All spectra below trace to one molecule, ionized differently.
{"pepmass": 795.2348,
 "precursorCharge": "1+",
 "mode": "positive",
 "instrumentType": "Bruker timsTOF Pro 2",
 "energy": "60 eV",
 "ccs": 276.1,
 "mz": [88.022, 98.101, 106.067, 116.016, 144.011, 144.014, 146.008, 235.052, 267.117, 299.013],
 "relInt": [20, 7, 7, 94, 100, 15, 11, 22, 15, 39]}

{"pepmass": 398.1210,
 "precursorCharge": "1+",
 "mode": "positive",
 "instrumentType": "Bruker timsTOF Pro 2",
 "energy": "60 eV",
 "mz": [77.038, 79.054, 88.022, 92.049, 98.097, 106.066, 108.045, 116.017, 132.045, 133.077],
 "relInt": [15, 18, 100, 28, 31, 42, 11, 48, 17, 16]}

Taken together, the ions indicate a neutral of 397.1138 from 795.2348 as [2M+H]+; 397.1137 from 398.1210 as [M+H]+.
{"formula": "C17H23N3O4S2", "fragments": "from the [2M+H]+ precursor, 144.011 C5H6NO2S+, 116.016 C4H6NOS+, 106.067 C7H8N+, 88.022 C3H6NS+", "smiles": "C1SCC(=O)N1CC(=O)Nc1ccc(S(=O)(=O)N2CCC(C)CC2)cc1"}
